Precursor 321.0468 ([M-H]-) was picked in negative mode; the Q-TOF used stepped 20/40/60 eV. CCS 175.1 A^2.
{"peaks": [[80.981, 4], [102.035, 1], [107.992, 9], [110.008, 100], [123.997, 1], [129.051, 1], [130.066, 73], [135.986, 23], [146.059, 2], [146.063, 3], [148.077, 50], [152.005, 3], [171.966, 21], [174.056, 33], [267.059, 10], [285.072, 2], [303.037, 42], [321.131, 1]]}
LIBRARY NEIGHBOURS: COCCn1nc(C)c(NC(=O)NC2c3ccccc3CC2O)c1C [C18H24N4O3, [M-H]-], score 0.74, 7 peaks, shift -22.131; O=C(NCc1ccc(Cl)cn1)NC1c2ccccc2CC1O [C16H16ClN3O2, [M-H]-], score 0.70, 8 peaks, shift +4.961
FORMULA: C15H15ClN2O2S
FRAGMENTS: 148.077 C9H10NO-; 130.066 C9H8N-; 110.008 C5H4NS-
GROUPS: alcohol, urea, benzene ring, thiophene, aryl chloride
SMILES: O=C(NCc1ccc(Cl)s1)NC1c2ccccc2CC1O
